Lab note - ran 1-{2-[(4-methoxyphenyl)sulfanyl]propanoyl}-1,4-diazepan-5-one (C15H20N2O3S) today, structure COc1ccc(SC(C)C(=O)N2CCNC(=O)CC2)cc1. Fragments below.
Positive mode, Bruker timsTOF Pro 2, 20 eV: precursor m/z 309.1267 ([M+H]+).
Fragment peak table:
> 30 %: 115.087 167.053
5–30 %: 86.060 98.061 237.106 238.090 267.117 309.127
≤ 5 %: 97.076 139.022 201.071 291.117
